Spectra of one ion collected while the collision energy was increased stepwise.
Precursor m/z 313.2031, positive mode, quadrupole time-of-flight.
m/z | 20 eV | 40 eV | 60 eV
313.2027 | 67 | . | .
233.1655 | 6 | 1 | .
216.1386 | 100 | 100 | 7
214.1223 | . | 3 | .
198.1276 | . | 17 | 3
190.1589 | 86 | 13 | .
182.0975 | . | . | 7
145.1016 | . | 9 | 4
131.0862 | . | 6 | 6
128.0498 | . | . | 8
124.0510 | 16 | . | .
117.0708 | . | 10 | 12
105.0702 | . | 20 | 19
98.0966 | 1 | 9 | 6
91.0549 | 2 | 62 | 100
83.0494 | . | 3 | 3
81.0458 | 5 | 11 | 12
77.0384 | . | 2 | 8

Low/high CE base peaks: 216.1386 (C14H18NO+) / 91.0549 (C7H7+).
ADDUCT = [M+H]+
FORMULA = C18H24N4O
SMILES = CC1(C)CCN(C(=O)NCc2cc[nH]n2)CC1c1ccccc1
